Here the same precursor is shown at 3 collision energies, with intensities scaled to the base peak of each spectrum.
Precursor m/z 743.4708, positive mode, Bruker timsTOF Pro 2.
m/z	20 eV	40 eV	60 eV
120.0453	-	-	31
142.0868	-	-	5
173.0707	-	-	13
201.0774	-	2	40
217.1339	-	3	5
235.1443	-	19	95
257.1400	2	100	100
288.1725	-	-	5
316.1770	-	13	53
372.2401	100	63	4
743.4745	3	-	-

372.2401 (C20H30N5O2+) rules the low-energy spectrum, and 257.1400 (C14H17N4O+) rules the high-energy one.
{"adduct": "[2M+H]+", "formula": "C20H29N5O2", "smiles": "CC(C)(C)n1cc(CNc2ccc(C(=O)N3CCC(CO)CC3)cc2)nn1"}
